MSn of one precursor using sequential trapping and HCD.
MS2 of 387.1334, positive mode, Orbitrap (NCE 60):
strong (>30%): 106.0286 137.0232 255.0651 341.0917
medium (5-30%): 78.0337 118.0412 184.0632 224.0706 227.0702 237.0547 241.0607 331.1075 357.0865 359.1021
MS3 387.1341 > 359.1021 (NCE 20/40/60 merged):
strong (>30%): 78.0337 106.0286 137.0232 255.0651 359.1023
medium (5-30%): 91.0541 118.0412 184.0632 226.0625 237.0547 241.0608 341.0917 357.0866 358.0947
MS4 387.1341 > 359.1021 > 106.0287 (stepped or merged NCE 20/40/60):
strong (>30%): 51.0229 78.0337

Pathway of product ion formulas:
C23H19N2O4+ -(C2H4)-> C21H15N2O4+ -(C15H11NO3)-> C6H4NO+
1. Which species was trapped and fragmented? [M+H]+
2. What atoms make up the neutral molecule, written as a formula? C23H18N2O4
3. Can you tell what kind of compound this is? Phenylpropanoids and polyketides > Flavonoids
4. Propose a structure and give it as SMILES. CCOc1ccccc1-c1cc(=O)c2ccc(NC(=O)c3ccncc3)cc2o1
